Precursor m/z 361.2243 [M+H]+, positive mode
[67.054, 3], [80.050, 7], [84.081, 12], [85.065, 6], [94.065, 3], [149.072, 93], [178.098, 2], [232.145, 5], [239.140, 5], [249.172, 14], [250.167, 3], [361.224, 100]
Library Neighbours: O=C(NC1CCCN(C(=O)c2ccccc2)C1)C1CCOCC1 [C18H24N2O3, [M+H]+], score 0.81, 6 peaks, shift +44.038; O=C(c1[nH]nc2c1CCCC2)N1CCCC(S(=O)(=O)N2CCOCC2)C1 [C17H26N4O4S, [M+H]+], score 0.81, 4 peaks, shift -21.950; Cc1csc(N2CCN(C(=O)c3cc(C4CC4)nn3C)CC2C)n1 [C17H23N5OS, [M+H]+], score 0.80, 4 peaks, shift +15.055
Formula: C19H28N4O3
Groups: amide, pyrrolidine, pyrazole
Name: rac-N-[(2R,3S)-1-(3-cyclopropyl-1-methyl-1H-pyrazole-5-carbonyl)-2-methylpyrrolidin-3-yl]oxane-4-carboxamide
Smiles: CC1C(NC(=O)C2CCOCC2)CCN1C(=O)c1cc(C2CC2)nn1C
Instrument: Bruker timsTOF Pro 2
Collision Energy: stepped 20/40/60 eV
Ccs: 193.5
